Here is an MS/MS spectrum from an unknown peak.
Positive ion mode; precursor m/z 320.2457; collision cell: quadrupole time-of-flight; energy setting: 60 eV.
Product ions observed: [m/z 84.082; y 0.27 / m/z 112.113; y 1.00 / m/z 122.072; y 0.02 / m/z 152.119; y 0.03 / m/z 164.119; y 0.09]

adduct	[M+H]+
precursor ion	C17H30N5O+
formula	C17H29N5O
rdbe	6
groups	amide; tertiary amine; piperidine
smiles	CCN1CCCCC1C(=O)NCCc1nnc2n1CCCCC2
